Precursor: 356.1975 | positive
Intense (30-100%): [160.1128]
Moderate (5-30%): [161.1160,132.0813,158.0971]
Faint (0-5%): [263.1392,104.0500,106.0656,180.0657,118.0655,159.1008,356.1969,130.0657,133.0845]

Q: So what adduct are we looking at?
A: [M+H]+
Q: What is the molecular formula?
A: C20H25N3O3
Q: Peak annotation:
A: 263.1392 C14H19N2O3+; 160.1128 C11H14N+; 158.0971 C11H12N+; 132.0813 C9H10N+; 104.0500 C7H6N+
Q: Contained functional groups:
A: amide; aniline nitrogen; benzene ring; piperidine
Q: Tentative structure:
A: C1COCCC1c1nc(C(=O)NC2CCCN(c3ccccc3)C2)co1
Q: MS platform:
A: Bruker timsTOF Pro 2
Q: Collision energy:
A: 40 eV
Q: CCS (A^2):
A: 193.8
